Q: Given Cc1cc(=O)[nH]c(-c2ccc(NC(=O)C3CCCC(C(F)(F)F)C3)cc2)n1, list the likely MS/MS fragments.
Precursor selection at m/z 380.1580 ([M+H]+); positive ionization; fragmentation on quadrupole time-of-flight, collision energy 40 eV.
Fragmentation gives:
(84.0457 0.237); (119.0614 0.206); (120.0453 0.041); (131.0675 0.048); (202.0981 0.405); (203.0855 0.191); (297.1225 0.322); (360.1530 0.029); (380.1596 1.000).
CCS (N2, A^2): 199.6
